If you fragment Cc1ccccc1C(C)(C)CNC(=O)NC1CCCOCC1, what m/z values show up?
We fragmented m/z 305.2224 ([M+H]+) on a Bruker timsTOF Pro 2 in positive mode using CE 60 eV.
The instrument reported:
69.0701 3 C5H9+
77.0389 23 C6H5+
79.0542 69 C6H7+
81.0699 100 C6H9+
91.0544 29 C7H7+
99.0806 9 C6H11O+
103.0544 8
105.0701 69
119.0496 9
119.0851 3 C9H11+
